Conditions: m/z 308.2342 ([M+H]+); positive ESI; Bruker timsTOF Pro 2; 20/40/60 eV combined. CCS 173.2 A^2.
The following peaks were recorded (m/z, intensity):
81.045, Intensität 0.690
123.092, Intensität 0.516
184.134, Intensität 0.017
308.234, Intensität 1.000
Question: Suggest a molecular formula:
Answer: C17H29N3O2
Question: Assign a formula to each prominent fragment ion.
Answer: 123.092 C7H11N2+; 81.045 C4H5N2+
Question: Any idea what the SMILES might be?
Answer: CC(C)n1ccc(CN2CC3(CCOCC3)CCC2CO)n1
